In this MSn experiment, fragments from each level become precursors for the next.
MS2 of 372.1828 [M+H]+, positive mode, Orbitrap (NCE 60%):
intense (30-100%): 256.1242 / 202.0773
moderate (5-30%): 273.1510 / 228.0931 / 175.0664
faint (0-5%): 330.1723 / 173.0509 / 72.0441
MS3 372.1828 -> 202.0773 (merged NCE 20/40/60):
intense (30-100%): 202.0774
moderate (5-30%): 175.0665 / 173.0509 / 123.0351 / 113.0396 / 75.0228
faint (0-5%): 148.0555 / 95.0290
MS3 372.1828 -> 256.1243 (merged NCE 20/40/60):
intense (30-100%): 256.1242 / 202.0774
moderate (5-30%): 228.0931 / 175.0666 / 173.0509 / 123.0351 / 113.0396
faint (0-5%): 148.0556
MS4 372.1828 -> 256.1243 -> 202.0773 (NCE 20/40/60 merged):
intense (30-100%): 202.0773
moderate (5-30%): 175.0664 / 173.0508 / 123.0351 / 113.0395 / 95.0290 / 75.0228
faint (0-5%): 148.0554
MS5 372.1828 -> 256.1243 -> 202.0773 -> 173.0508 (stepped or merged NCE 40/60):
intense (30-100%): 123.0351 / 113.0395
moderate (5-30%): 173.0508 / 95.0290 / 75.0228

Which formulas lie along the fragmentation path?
C19H23FN5O2+ -(C8H14N2O2)-> C11H9FN3+
C19H23FN5O2+ -(C4H8N2O2)-> C15H15FN3+ -(C4H6)-> C11H9FN3+ -(CH3N)-> C10H6FN2+
- Formula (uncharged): C19H22FN5O2
- In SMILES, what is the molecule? CC(=O)NCC(=O)NC1CCN(c2ccc(-c3cccc(F)c3)nn2)CC1
